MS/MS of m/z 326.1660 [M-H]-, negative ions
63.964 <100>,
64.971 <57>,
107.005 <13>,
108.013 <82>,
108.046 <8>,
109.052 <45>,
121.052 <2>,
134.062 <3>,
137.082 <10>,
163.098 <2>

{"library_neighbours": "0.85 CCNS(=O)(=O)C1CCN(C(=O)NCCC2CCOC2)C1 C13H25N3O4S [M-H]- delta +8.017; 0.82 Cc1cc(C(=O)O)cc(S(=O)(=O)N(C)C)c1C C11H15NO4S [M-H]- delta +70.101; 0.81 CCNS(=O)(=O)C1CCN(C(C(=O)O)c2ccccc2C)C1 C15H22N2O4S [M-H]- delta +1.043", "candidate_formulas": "C14H25N5O2S (+1.2 ppm), C14H22FN5O3 (+8.0 ppm), C17H27FNO2P (-9.4 ppm), C14H30FNO2S2 (+9.4 ppm); 30 CHNOPSFCl formulas within 10 ppm", "formula": "C14H25N5O2S", "fragments": "108.013 C2H6NO2S-, 64.971 HO2S-, 63.964 O2S-", "smiles": "C1CC(S(=O)(=O)NCC)CN1c1nnc(C2CCC2)n1CC", "instrument": "Bruker timsTOF Pro 2", "collision_energy": "60 eV", "ccs": "182.0"}
